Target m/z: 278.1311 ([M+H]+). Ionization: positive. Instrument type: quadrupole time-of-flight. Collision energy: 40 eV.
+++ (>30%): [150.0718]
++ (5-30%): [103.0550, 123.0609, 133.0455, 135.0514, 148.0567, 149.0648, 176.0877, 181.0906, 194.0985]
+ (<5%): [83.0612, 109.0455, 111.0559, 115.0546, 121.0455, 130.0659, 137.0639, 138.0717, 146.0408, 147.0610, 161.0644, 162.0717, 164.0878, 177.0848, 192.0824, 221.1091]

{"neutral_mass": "277.1227", "precursor_ion": "C14H17FN3O2+", "fragments": "194.0985 C11H13FNO+, 181.0906 C10H12FNO+, 176.0877 C11H11FN+, 150.0718 C9H9FN+, 149.0648 C9H8FN+, 148.0567 C9H7FN+, 133.0455 C9H6F+, 123.0609 C8H8F+", "diagnostic_ions": "109.0455 = fluorobenzyl", "formula": "C14H16FN3O2", "rdbe": "8", "groups": "tertiary amine, benzene ring, morpholine, aryl fluoride", "smiles": "Cc1nonc1CN1CCOC(c2cccc(F)c2)C1"}
